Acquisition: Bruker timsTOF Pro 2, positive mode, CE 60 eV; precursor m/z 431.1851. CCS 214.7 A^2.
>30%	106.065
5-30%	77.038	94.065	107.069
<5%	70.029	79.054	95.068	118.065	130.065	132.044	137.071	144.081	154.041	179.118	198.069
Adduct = [M+H]+
Formula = C22H27ClN4O3
Groups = urea, benzene ring, morpholine, aryl chloride
Smiles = CC(C)NC(=O)Nc1ccc(CNC(=O)N2CCOC(c3ccccc3Cl)C2)cc1
Name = 2-(2-chlorophenyl)-N-[(4-{[(propan-2-yl)carbamoyl]amino}phenyl)methyl]morpholine-4-carboxamide
